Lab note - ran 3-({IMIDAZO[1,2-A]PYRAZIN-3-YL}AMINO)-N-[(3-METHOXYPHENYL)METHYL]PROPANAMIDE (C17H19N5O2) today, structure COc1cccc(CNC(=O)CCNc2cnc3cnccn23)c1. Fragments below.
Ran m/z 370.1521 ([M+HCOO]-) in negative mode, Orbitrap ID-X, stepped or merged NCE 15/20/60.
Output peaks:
Mass;I(rel)
44.9977;0.18
120.0447;0.13
149.0714;0.21
163.0629;0.09
175.0507;0.06
178.0865;0.24
302.0700;0.22
324.1463;1.00
